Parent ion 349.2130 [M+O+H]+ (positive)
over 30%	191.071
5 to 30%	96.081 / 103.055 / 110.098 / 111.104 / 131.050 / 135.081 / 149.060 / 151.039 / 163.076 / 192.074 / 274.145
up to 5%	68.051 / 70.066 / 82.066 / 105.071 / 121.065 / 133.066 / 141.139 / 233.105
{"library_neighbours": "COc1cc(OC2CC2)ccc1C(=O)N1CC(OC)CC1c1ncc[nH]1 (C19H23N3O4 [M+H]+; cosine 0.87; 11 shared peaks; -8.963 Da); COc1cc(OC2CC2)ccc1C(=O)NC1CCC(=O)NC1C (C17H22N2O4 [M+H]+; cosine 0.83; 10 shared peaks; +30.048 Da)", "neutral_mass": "332.2100", "candidate_formulas": "C12H28N8OS (+0.4 ppm), C19H28N2O3 (+2.5 ppm), C17H33O4P (-2.5 ppm), C17H25FN6 (-5.0 ppm); 19 CHNOPSFCl formulas within 10 ppm", "formula": "C19H28N2O3", "smiles": "C1(Oc2ccc(C(=O)N(C)C3CCN(C(C)C)C3)c(OC)c2)CC1", "instrument": "Bruker timsTOF Pro 2", "collision_energy": "40 eV", "ccs": "191.7"}
